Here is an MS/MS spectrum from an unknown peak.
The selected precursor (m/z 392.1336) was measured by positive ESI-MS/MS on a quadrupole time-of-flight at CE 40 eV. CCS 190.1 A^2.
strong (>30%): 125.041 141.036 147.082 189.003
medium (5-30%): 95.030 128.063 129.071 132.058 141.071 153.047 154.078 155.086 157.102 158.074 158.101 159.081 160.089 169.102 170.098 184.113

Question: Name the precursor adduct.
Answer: [M+H]+
Question: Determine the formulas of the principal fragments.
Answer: 189.003 C7H6FO3S+, 160.089 C11H12O+, 155.086 C12H11+, 125.041 C7H6FO+, 95.030 C6H4F+
Question: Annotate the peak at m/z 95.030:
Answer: C6H4F+
Question: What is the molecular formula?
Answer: C20H22FNO4S
Question: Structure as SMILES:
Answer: COc1ccc(S(=O)(=O)N2CCC3(CC2)OCCc2ccccc23)cc1F
Question: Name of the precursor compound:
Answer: 1'-(3-fluoro-4-methoxybenzenesulfonyl)-3,4-dihydrospiro[2-benzopyran-1,4'-piperidine]
